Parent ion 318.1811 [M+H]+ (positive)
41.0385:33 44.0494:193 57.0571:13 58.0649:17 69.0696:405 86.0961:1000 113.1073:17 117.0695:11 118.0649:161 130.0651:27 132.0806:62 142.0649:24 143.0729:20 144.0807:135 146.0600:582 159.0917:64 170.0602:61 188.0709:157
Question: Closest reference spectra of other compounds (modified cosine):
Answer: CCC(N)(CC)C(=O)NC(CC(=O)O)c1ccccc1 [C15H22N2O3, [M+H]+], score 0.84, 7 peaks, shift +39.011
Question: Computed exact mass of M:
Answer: 317.1739
Question: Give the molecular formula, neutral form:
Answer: C17H23N3O3
Question: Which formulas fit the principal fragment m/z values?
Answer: 86.0961 C5H12N+; 69.0696 C5H9+; 44.0494 C2H6N+
Question: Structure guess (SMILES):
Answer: CCC(C)C(N)C(=O)NC(Cc1c[nH]c2ccccc12)C(=O)O
Question: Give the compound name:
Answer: isoleucyltryptophan
Question: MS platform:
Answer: Orbitrap ID-X
Question: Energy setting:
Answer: NCE 60%
